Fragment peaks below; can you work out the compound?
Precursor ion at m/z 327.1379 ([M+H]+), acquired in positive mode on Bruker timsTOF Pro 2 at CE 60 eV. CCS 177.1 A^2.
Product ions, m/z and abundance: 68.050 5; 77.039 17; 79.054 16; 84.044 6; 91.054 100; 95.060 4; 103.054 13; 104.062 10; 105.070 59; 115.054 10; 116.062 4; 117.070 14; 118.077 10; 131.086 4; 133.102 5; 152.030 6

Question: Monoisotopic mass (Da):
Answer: 326.1300
Question: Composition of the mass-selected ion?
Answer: C15H23N2O4S+
Question: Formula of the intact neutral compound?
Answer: C15H22N2O4S
Question: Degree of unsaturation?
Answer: 6
Question: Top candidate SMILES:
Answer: CCC(C)c1ccc(S(=O)(=O)N2CCC(O)(C(N)=O)C2)cc1
Question: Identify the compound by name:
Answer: 1-[4-(butan-2-yl)benzenesulfonyl]-3-hydroxypyrrolidine-3-carboxamide
